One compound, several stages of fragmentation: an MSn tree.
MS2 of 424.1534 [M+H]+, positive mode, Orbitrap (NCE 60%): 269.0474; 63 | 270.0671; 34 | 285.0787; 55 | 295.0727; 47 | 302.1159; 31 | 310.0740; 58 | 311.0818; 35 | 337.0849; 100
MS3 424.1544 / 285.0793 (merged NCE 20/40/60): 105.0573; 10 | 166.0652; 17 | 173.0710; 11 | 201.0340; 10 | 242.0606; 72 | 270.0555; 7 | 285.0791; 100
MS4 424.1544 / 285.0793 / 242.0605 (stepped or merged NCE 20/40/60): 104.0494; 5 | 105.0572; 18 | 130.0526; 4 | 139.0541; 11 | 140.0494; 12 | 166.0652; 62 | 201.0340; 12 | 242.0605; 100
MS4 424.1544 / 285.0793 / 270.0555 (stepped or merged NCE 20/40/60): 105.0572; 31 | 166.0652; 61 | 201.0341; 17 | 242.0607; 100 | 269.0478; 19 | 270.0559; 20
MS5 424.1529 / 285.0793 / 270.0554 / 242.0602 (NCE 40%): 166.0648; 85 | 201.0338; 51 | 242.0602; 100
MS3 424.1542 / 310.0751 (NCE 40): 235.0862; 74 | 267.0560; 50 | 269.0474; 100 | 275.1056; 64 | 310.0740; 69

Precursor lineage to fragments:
C22H23ClN5O2+, minus C6H9N3O gives C16H14ClN2O+, minus C2H3O gives C14H11ClN2+
C22H23ClN5O2+, minus C6H9N3O gives C16H14ClN2O+, minus CH3 gives C15H11ClN2O+, minus CO gives C14H11ClN2+
C22H23ClN5O2+, minus C5H10N2O gives C17H13ClN3O+
Formula: C22H22ClN5O2
Class: Organoheterocyclic compounds > Benzodiazepines > 1,4-benzodiazepines
Smiles: CCNC(=O)CC1N=C(c2ccc(Cl)cc2)c2cc(OC)ccc2-n2c(C)nnc21
